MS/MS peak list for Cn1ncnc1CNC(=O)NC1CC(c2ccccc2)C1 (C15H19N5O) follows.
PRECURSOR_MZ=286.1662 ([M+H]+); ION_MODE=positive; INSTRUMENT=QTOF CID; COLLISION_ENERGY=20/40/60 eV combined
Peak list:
+++ (>30%):
84.0564	96.0561	113.0827
++ (5-30%):
91.0548	131.0861	139.0620
+ (<5%):
116.0626
